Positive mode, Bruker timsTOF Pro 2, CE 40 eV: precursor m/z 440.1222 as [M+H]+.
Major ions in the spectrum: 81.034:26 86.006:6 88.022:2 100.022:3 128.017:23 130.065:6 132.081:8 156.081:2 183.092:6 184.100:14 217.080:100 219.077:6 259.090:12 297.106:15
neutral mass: 439.1137
precursor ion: C21H22N5O2S2+
fragments: 259.090 C14H15N2OS+, 217.080 C12H13N2S+, 81.034 C5H5O+
formula: C21H21N5O2S2
rdbe: 14
groups: amide; thioether; benzene ring; furan; thiazole
smiles: CCc1ccccc1N(C(C)=O)c1nc(CSc2nncn2Cc2ccco2)cs1
